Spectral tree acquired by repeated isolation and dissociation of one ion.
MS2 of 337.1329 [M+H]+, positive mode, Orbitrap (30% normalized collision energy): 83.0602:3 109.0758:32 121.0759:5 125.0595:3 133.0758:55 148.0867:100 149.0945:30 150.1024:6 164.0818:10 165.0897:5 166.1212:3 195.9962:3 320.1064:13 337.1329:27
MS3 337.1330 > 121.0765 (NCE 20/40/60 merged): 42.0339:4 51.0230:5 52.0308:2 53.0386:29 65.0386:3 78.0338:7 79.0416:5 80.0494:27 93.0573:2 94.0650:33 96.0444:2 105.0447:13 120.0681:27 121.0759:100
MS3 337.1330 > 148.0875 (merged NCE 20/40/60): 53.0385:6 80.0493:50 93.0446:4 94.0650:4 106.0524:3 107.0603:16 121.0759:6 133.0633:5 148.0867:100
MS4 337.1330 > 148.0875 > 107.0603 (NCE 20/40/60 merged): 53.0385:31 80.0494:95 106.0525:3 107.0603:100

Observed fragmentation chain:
C15H21N4O3S+ -(C8H12N2O3S)-> C7H9N2+
C15H21N4O3S+ -(C7H11NO3S)-> C8H10N3+ -(C2H3N)-> C6H7N2+
Formula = C15H20N4O3S
Smiles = COc1cccc(S(=O)(=O)N2CC(N)C(c3cn(C)cn3)C2)c1
